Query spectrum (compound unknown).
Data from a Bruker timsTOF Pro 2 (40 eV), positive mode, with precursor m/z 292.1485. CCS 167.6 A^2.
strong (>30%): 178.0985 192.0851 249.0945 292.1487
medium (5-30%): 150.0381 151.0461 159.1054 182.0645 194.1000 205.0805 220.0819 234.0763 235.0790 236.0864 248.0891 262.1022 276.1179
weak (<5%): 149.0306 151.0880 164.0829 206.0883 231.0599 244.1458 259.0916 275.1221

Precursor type [M+H]+; M(neutral) = 292.1485 - 1.0073 = 291.1412 Da.
21 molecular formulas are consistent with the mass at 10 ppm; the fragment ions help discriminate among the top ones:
C15H21N3OS +2.4 ppm, 91%
C14H23ClFNO2 +3.7 ppm, 32%
C12H19F2N3O3 +6.1 ppm, 54%
C8H18FN9S +7.7 ppm, 46%
Formula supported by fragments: C15H21N3OS, +2.4 ppm, RDBE 7.
Formulas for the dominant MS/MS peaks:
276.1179 C14H18N3OS+, loss of CH4
262.1022 C13H16N3OS+, loss of C2H6
259.0916 C14H15N2OS+, loss of CH7N
249.0945 C12H15N3OS+, loss of C3H7
248.0891 C12H14N3OS+, loss of C3H8
236.0864 C11H14N3OS+, loss of butene (C4H8)
235.0790 C11H13N3OS+, loss of C4H9
231.0599 C12H11N2OS+, loss of C3H11N
151.0880 C8H11N2O+, loss of C7H11NS
The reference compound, CCc1n[nH]c(=O)c(-c2nc(CC(C)C)cs2)c1CC, has the formula C15H21N3OS.
